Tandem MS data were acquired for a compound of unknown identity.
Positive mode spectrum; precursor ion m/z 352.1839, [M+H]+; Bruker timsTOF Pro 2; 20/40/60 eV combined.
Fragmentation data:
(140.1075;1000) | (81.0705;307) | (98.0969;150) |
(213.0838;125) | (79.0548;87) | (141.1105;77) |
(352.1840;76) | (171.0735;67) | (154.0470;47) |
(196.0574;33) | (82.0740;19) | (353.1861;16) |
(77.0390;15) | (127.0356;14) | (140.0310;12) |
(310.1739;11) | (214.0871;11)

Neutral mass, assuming [M+H]+: 352.1839 - 1.0073 = 351.1766 Da.
Formula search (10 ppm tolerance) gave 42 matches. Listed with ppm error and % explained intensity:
C19H27FNO2P +0.8 ppm, 86%
C18H23F2N3O2 +2.2 ppm, 94%
C12H25N5O7 +3.5 ppm, 87%
C11H20F3N9O +6.6 ppm, 92%
C13H26FN5O3S +7.4 ppm, 87%
Given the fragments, C18H23F2N3O2 is the most plausible formula (+2.2 ppm; RDBE 8).
Key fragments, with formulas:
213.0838 C10H11F2N2O+, loss of C8H13NO
171.0735 C8H9F2N2+, loss of C10H15NO2
154.0470 C8H6F2N+, loss of C10H18N2O2
140.1075 C8H14NO+, loss of C10H10F2N2O
98.0969 C6H12N+, loss of C12H12F2N2O2
81.0705 C6H9+, loss of C12H15F2N3O2
79.0548 C6H7+, loss of C12H17F2N3O2
Pieces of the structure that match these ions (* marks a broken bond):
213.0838 *NC1CC(=O)N(c2c(F)cccc2F)C1
140.1075 *C1CCC(NC(C)=O)CC1
81.0705 *C1CCC(*)CC1
79.0548 *C1CCC(*)CC1
Identified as CC(=O)NC1CCC(NC2CC(=O)N(c3c(F)cccc3F)C2)CC1 (molecular formula C18H23F2N3O2).
